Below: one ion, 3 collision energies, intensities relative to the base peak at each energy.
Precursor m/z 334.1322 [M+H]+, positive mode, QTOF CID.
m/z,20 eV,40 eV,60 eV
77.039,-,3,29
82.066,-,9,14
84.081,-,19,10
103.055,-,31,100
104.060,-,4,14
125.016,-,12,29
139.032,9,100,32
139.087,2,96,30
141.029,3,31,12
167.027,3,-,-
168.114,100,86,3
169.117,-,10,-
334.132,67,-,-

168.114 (C8H14N3O+) is most intense at low collision energy but is overtaken by 103.055 (C8H7+) at high collision energy.
{"formula": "C17H20ClN3O2", "smiles": "Cc1noc(C2CCCN(C(=O)CCc3ccccc3Cl)C2)n1"}
